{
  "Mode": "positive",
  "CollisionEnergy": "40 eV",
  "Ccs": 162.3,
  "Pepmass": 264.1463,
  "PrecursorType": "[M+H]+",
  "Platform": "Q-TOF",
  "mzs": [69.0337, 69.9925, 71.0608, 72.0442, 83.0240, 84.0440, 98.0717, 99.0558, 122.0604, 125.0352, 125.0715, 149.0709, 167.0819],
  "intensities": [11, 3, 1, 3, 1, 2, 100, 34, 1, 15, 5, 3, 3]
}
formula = C12H17N5O2
smiles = Cc1nc(C)n(C(C)CC(=O)Nc2cc(C)on2)n1
